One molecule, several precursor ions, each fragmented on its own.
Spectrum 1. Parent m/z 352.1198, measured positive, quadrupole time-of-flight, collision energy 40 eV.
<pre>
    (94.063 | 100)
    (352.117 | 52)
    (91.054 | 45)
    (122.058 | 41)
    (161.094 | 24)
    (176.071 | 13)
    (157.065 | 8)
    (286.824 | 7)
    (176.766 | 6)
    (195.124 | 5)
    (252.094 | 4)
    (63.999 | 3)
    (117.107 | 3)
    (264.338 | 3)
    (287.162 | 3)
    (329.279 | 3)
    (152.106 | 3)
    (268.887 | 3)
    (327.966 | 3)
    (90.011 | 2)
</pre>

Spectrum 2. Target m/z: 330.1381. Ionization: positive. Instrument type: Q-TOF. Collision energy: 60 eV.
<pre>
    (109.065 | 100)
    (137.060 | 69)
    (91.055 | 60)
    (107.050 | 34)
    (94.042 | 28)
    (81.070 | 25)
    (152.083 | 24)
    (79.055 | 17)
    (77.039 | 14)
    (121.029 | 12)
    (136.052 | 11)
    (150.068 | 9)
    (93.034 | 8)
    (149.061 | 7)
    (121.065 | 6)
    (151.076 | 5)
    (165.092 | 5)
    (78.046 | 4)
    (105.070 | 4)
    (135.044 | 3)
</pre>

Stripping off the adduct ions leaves 329.1306 from 352.1198 as [M+Na]+; 329.1308 from 330.1381 as [M+H]+.
{"formula": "C15H23NO5S", "fragments": "from the [M+H]+ precursor, 152.083 C9H12O2+; 137.060 C8H9O2+; 109.065 C7H9O+; 107.050 C7H7O+; 91.055 C7H7+", "smiles": "COc1cc(C)c(S(=O)(=O)CC(=O)N(C)C(C)C)cc1OC"}
